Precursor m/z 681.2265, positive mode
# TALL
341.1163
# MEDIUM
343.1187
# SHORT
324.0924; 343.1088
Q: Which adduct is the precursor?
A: [2M+H]+
Q: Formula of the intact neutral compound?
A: C15H20N2O5S
Q: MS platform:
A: Bruker timsTOF Pro 2
Q: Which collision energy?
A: 20 eV
Q: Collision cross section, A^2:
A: 249.3
